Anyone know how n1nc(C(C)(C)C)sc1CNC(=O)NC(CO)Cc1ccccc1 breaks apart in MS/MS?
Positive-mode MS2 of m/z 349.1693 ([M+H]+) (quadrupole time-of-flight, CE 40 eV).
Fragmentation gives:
Product m/z: 198.070 172.090 155.065 145.059 143.064 127.057 117.070 93.069 91.054 87.002 69.070
abundance: 0.09 0.33 0.04 0.02 1.00 0.13 0.09 0.10 0.20 0.02 0.03
ann: [C8H12N3OS+] [C7H14N3S+] [C7H11N2S+] - [C6H11N2S+] - [C9H9+] [C7H9+] [C7H7+] [C2H3N2S+] -
